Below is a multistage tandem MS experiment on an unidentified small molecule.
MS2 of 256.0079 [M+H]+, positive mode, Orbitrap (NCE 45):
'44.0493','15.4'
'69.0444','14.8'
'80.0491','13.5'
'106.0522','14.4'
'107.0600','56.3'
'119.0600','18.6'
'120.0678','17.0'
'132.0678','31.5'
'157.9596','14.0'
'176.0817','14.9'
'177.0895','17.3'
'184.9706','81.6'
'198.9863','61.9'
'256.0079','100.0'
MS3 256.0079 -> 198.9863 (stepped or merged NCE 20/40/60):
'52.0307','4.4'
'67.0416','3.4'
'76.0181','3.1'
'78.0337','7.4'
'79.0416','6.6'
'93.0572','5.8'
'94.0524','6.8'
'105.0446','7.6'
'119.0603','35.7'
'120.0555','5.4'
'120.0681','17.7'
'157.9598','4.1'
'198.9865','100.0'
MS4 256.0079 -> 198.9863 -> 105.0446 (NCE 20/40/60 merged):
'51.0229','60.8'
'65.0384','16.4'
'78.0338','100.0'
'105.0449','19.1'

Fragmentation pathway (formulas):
C9H11BrN3O+ -(C2H3NO)-> C7H8BrN2+ -(CH3Br)-> C6H5N2+
Q: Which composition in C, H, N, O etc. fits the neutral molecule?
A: C9H10BrN3O
Q: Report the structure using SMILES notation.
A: c1ncc(N2CCNC(=O)C2)cc1Br
